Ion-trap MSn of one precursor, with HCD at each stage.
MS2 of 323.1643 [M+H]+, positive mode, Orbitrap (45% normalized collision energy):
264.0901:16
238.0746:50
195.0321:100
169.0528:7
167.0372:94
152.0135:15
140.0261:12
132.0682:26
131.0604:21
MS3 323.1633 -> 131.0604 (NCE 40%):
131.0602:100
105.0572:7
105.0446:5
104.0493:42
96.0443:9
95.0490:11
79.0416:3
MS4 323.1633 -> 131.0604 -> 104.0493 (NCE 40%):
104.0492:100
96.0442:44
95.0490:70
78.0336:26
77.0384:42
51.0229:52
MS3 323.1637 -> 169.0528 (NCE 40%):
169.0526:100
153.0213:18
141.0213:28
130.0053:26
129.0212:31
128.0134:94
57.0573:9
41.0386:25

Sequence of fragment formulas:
C16H24ClN4O+ -(C8H17ClN2O)-> C8H7N2+ -(CHN)-> C7H6N+
C16H24ClN4O+ -(C8H14N2O)-> C8H10ClN2+
Question: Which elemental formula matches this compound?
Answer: C16H23ClN4O
Question: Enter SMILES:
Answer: CC(C)N1CCN(C(=O)c2cc(NC3CC3)ncc2Cl)CC1
